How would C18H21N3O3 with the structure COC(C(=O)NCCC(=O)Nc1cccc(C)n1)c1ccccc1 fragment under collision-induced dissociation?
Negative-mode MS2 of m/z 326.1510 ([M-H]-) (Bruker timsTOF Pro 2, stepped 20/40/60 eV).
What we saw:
+++, 30-100%	107.062; 161.072; 326.151
++, 5-30%	164.071
+, 0-5%	204.076; 311.127
